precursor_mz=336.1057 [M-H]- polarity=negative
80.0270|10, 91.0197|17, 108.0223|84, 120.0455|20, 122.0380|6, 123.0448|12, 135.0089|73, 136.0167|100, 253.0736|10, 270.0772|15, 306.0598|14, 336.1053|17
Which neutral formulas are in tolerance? C17H17F2NO4 (+1.2 ppm), C12H20F5NO2S (-1.5 ppm), C7H19Cl2F2N9 (+6.3 ppm), C10H20N5O6P (-6.4 ppm), C23H15NO2 (+8.0 ppm); 63 CHNOPSFCl formulas within 10 ppm
Molecular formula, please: C17H17F2NO4
Fragment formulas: 306.0598 C15H10F2NO4-; 270.0772 C15H12NO4-; 136.0167 C7H4O3-; 135.0089 C7H3O3-; 120.0455 C7H6NO-
Groups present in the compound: amide, phenol, methoxy, benzene ring
In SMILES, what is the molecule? O(c1ccc(C(C)NC(=O)c2ccc(OC)cc2O)cc1)C(F)F
Substance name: N-{1-[4-(difluoromethoxy)phenyl]ethyl}-2-hydroxy-4-methoxybenzamide
Instrument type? Bruker timsTOF Pro 2
Energy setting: 40 eV
CCS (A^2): 183.1
